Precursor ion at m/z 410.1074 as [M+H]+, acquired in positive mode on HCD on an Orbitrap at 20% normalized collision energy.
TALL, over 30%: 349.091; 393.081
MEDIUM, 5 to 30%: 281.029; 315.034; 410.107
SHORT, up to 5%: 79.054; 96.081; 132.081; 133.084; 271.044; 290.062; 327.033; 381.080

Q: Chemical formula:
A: C19H18ClF2N3O3
Q: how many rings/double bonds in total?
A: 11
Q: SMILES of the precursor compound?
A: NC1CN(c2c(F)cc3c(=O)c(C(=O)O)cn(C4CC4F)c3c2Cl)CC12CC2
Q: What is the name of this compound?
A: Sitafloxacin
